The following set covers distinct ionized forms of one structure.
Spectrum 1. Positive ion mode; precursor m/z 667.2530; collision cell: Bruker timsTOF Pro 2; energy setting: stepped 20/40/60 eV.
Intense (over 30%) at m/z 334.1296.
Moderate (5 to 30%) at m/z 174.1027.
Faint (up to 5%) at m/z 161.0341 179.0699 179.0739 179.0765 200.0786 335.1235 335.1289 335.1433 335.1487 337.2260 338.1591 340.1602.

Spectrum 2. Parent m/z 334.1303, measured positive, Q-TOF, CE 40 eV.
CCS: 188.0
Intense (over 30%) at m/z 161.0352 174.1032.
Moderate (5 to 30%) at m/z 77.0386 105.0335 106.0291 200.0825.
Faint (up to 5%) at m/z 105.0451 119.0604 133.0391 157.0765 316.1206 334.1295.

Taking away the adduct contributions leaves 333.1229 from 667.2530 as [2M+H]+, 333.1230 from 334.1303 as [M+H]+.
1. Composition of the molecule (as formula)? C18H15N5O2
2. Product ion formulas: from the [2M+H]+ precursor, 334.1296 C18H16N5O2+, 174.1027 C10H12N3+
3. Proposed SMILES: Cc1cnc(-c2cccc(NC(=O)c3cc(-c4ccco4)[nH]n3)c2)[nH]1
4. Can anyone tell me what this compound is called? 5-(furan-2-yl)-N-[3-(5-methyl-1H-imidazol-2-yl)phenyl]-1H-pyrazole-3-carboxamide
